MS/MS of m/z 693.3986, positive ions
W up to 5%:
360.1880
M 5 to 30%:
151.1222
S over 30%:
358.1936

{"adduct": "[2M+Na]+", "formula": "C18H29N3OS", "precursor_ion": "C36H58N6NaO2S2+", "smiles": "CCSc1ccc(C(C)NC(=O)N2CCC(CN(C)C)C2)cc1", "instrument": "Bruker timsTOF Pro 2", "collision_energy": "20/40/60 eV combined", "ccs": "270.3"}
